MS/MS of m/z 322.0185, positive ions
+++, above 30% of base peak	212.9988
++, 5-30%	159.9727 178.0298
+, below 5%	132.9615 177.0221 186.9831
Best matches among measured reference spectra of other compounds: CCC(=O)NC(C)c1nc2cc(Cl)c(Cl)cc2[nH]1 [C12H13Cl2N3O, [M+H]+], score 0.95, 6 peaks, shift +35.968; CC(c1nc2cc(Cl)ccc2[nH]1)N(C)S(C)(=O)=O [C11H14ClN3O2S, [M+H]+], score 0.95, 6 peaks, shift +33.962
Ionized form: [M+H]+
Molecule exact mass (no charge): 321.0106
MolecularFormula: C11H13Cl2N3O2S
Which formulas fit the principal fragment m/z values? 212.9988 C9H7Cl2N2+; 186.9831 C7H5Cl2N2+; 177.0221 C9H6ClN2+
Assigned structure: CCS(=O)(=O)NC(C)c1nc2cc(Cl)c(Cl)cc2[nH]1
MS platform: Bruker timsTOF Pro 2
Collision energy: 40 eV
CCS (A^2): 170.1
